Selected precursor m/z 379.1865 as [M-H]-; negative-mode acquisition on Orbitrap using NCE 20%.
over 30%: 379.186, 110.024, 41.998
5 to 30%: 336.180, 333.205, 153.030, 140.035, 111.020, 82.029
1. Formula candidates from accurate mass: C19H28N2O6 (-2.5 ppm), C15H24F4N6O (-2.6 ppm), C19H34ClFO2S (-3.8 ppm); 29 CHNOPSFCl formulas within 5 ppm
2. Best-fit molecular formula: C19H28N2O6
3. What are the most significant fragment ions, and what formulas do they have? 336.180 C18H26NO5-; 153.030 C6H5N2O3-; 140.035 C6H6NO3-; 111.020 C4H3N2O2-; 110.024 C5H4NO2-; 41.998 CNO-
4. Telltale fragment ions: 41.998 = cyanate
5. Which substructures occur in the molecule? alcohol; pyrimidine; prenyl
6. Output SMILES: CC(C)=CCCC(C)=CCOCC1OC(n2ccc(=O)[nH]c2=O)C(O)C1O
7. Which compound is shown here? Simamycin
